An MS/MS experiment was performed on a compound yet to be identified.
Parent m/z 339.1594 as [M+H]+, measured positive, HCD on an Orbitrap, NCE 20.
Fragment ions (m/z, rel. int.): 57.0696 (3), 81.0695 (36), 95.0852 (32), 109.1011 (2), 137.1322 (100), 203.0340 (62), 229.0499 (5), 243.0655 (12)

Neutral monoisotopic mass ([M+H]+): 339.1594 - 1.0073 = 338.1521 Da
24 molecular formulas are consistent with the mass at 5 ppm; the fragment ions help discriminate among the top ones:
C21H22O4 +0.9 ppm, 100%
C14H22N6O2S -1.1 ppm, 100%
C19H24F2OS +1.6 ppm, 100%
Rather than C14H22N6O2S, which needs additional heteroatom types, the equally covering C21H22O4 is selected (+0.9 ppm, RDBE 11).
Going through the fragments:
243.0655 C14H11O4+, loss of C7H12
203.0340 C11H7O4+, loss of C10H16
137.1322 C10H17+, loss of C11H6O4
81.0695 C6H9+, loss of C15H14O4
57.0696 C4H9+, loss of C17H14O4; butyl cation
Structural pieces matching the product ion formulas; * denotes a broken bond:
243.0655 *C(*)=CCOc1c2occc2cc2ccc(=O)oc12
203.0340 *Oc1c2occc2cc2ccc(=O)oc12
137.1322 *CC=C(C)CCC=C(C)C
81.0695 *CCC=C(C)C
The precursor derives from 8-geranyloxypsoralen (C21H22O4), SMILES CC(C)=CCCC(C)=CCOc1c2occc2cc2ccc(=O)oc12.
